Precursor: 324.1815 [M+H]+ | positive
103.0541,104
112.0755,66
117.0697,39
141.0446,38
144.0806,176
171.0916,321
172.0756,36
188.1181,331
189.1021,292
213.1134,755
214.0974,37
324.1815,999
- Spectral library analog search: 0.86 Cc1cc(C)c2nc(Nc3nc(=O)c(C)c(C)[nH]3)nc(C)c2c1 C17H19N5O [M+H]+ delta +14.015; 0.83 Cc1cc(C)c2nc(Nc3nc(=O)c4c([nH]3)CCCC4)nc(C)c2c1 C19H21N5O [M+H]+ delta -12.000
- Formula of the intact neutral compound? C18H21N5O
- Major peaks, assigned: 188.1181 C11H14N3+; 171.0916 C11H11N2+
- Structure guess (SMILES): c1(=O)cc(C(C)C)[nH]c(Nc2nc(C)c3cc(C)c(C)cc3n2)n1
- MS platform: Orbitrap ID-X, MSn scans merged into one pseudo-MS2
- Collision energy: merged NCE 20/40/60
